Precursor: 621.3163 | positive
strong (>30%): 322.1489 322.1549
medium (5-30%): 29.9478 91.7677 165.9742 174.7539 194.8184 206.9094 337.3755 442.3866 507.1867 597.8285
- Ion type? [2M+Na]+
- Neutral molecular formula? C17H21N3O2
- Give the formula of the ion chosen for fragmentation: C34H42N6NaO4+
- Instrument: Bruker timsTOF Pro 2
- CE: 40 eV
- Collision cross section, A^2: 268.0
